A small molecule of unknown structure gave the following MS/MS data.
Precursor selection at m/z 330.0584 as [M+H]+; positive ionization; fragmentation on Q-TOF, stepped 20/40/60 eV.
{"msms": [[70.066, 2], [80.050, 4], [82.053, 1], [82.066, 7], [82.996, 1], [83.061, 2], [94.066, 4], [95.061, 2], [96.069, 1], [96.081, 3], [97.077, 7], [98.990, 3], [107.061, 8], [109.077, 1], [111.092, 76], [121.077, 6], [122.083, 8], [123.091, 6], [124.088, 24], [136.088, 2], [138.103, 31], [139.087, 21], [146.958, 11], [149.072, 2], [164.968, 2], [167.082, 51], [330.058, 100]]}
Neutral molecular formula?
C12H15N3O4S2
Elucidated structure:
Cc1nn(C)c(C)c1C(NS(=O)(=O)c1cccs1)C(=O)O
